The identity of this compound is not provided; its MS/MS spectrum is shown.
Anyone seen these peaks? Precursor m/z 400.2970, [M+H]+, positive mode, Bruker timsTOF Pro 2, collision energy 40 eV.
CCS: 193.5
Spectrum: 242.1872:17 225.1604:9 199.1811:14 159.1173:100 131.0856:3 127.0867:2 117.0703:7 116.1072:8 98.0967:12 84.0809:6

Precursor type [M+H]+; M(neutral) = 400.2970 - 1.0073 = 399.2897 Da.
Of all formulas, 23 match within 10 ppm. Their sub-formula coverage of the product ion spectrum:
C17H37N9S +1.2 ppm, 86%
C24H37N3O2 +2.9 ppm, 100%
C17H34FN9O +6.7 ppm, 85%
C29H37N -7.2 ppm, 71%
C20H33N9 +9.6 ppm, 71%
Final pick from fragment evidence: C24H37N3O2, at +2.9 ppm, RDBE 8.
What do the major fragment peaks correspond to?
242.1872 C12H24N3O2+, loss of C12H14
225.1604 C12H21N2O2+, loss of C12H17N
199.1811 C11H23N2O+, loss of C13H15NO
159.1173 C12H15+, loss of C12H23N3O2
117.0703 C9H9+, loss of C15H29N3O2
116.1072 C6H14NO+, loss of C18H24N2O
98.0967 C6H12N+, loss of C18H26N2O2
Fragment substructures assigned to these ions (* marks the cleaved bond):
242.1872 *NC(=O)N1CCC(OCCN2CCCC2)CC1
225.1604 *C(=O)N1CCC(OCCN2CCCC2)CC1
199.1811 *N1CCC(OCCN2CCCC2)CC1
159.1173 *C(C)c1ccc2c(c1)CCCC2
Assigned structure CC(NC(=O)N1CCC(OCCN2CCCC2)CC1)c1ccc2c(c1)CCCC2; molecular formula C24H37N3O2.
